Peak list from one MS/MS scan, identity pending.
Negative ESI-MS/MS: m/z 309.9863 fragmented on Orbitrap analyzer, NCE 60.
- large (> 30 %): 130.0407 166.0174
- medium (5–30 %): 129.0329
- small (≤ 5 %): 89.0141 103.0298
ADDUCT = [M-H]-
NEUTRAL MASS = 310.9945
PRECURSOR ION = C11H5ClN3O6-
FRAGMENTS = 166.0174 C7H5ClN3-; 130.0407 C7H4N3-; 129.0329 C7H3N3-
FORMULA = C11H6ClN3O6
RDBE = 10
CLASS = Carboxylic acids and derivatives / Amino acids, peptides, and analogues
GROUPS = carboxylic acid; amide; nitrile; benzene ring; aryl chloride
SMILES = C(=O)(Nc1cc(C#N)cc(NC(=O)C(=O)O)c1Cl)C(=O)O
NAME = Lodoxamide
